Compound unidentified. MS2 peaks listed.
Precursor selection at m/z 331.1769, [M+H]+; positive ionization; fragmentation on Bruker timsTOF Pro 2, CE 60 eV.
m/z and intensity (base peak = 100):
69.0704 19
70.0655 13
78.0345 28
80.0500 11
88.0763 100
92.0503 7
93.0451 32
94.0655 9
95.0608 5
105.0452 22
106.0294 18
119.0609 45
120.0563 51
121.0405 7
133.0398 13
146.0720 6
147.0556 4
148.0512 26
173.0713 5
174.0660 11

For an [M+H]+ ion, the uncharged species has mass 331.1769 - 1.0073 = 330.1696 Da.
Formula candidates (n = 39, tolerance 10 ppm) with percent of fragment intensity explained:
C17H22N4O3 +1.3 ppm, 100%
C11H23N8O2P +4.4 ppm, 99%
C13H18N10O +9.4 ppm, 100%
Tied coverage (C17H22N4O3 / C13H18N10O). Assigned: C17H22N4O3 | +1.3 ppm | RDBE 9
Key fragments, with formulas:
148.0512 C7H6N3O+, loss of C10H17NO2
120.0563 C6H6N3+, loss of C11H17NO3
119.0609 C7H7N2+, loss of C10H16N2O3
106.0294 C6H4NO+, loss of C11H19N3O2
105.0452 C6H5N2+, loss of C11H18N2O3
93.0451 C5H5N2+, loss of C12H18N2O3
88.0763 C4H10NO+, loss of C13H13N3O2
78.0345 C5H4N+, loss of C12H19N3O3
69.0704 C5H9+, loss of C12H14N4O3
Fragments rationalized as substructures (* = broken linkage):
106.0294 *Cc1c[nH]c(=O)c(*)c1
88.0763 *N1CCOCC1
69.0704 *C(C)C1CC1
Structure: CC(c1nc(-c2cc(CN3CCOCC3)c[nH]c2=O)no1)C1CC1 (C17H22N4O3).
